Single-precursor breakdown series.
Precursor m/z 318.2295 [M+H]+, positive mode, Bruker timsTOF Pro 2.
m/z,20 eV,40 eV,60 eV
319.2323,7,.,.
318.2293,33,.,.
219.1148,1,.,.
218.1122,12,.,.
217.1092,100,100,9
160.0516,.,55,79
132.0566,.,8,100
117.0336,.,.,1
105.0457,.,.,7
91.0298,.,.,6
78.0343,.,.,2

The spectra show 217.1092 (C11H13N4O+) as the strongest signal at low energy, with 132.0566 (C7H6N3+) taking its place at high energy.
What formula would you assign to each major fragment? 217.1092 C11H13N4O+; 160.0516 C8H6N3O+; 132.0566 C7H6N3+
Formula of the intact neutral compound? C17H27N5O
SMILES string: CC(C)N(CCN(C)C(=O)c1cnc2c(c1)ncn2C)C(C)C
